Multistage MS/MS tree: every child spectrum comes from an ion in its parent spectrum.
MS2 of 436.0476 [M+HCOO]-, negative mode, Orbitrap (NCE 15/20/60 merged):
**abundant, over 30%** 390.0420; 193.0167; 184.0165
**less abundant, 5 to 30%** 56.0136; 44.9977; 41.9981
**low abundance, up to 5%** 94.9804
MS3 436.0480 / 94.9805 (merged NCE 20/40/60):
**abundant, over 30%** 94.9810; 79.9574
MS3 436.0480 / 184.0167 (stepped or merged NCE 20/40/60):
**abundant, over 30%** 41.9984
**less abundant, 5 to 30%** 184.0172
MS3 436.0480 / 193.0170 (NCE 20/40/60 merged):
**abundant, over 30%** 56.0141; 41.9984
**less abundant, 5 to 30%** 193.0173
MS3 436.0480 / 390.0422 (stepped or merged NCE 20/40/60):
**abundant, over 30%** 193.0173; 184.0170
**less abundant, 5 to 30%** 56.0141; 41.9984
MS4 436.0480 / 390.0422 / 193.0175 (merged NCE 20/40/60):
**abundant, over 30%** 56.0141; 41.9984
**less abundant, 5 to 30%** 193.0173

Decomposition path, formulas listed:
C19H16Cl2N3O5-, minus C11H9ClN2O3 gives C8H7ClNO2-
C19H16Cl2N3O5-, minus C10H10ClNO4 gives C9H6ClN2O-
C19H16Cl2N3O5-, minus CH2O2 gives C18H14Cl2N3O3-, minus C9H8ClNO2 gives C9H6ClN2O-
Question: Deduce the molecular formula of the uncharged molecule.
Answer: C18H15Cl2N3O3
Question: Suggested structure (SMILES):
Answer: COc1cc(C(=O)NCCc2nc(-c3cccc(Cl)c3)no2)ccc1Cl
